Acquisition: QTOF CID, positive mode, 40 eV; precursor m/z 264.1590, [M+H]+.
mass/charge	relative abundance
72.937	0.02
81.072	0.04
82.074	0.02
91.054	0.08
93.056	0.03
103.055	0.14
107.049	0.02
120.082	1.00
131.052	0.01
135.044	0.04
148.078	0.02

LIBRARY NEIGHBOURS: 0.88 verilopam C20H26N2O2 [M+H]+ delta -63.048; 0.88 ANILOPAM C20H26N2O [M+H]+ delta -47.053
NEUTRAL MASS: 263.1521
CANDIDATE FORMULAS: C15H21NO3 (-1.6 ppm), C10H22ClN5O (+1.7 ppm), C9H22N5O2P (+2.3 ppm), C8H21N7OS (-4.2 ppm), C12H22FNO4 (-5.9 ppm); 9 CHNOPSFCl formulas within 10 ppm
FORMULA: C15H21NO3
FRAGMENTS: 120.082 C8H10N+; 103.055 C8H7+; 91.054 C7H7+
DIAGNOSTIC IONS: 120.082 = phenylalanine immonium; 91.054 = benzyl/tropylium
SMILES: C(Cc1ccccc1)(NC(=O)CCC(C)C)C(=O)O
